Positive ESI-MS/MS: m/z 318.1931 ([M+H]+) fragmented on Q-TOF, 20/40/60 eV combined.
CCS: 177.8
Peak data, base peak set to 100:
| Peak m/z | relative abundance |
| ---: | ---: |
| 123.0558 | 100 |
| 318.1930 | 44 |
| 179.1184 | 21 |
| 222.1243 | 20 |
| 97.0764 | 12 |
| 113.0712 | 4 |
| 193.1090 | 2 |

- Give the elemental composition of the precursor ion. C16H24N5O2+
- Major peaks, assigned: 222.1243 C11H16N3O2+, 179.1184 C10H15N2O+, 123.0558 C6H7N2O+, 113.0712 C5H9N2O+, 97.0764 C5H9N2+
- The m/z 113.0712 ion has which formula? C5H9N2O+
- Which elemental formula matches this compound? C16H23N5O2
- Report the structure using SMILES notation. Cc1cnn(C)c1C(=O)NC1CCC(Cc2nnc(CC)o2)C1
- Known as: N-[(1S,3R)-3-[(5-ethyl-1,3,4-oxadiazol-2-yl)methyl]cyclopentyl]-1,4-dimethyl-1H-pyrazole-5-carboxamide
